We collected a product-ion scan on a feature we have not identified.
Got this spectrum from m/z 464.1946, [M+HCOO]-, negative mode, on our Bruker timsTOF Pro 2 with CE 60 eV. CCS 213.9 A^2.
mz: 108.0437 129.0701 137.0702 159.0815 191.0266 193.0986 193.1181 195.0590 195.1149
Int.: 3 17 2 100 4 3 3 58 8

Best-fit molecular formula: C22H30ClN3O3
Q: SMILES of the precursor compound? O=C(NCC1(c2ccc(Cl)cc2)CCOCC1)NC1CCN(C(=O)C2CC2)CC1
